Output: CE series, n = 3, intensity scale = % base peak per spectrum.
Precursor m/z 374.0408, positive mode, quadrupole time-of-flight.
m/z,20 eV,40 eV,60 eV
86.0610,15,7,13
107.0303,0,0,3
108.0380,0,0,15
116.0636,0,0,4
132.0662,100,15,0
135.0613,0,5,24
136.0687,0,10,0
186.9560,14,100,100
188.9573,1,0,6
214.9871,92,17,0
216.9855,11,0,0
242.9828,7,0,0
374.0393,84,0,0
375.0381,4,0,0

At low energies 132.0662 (C5H10NO3+) dominates the spectrum; 186.9560 (C7H5BrF+) does so at high energies.
Q: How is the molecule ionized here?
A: [M+H]+
Q: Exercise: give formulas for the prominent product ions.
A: 214.9871 C9H9BrF+, 186.9560 C7H5BrF+, 136.0687 C9H9F+, 135.0613 C9H8F+, 132.0662 C5H10NO3+, 108.0380 C7H5F+, 86.0610 C4H8NO+
Q: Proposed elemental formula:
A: C15H17BrFNO4
Q: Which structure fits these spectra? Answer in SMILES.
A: O1CCN(C(=O)C(C)Cc2ccc(F)c(Br)c2)CC1C(=O)O
Q: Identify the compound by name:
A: 4-[3-(3-bromo-4-fluorophenyl)-2-methylpropanoyl]morpholine-2-carboxylic acid
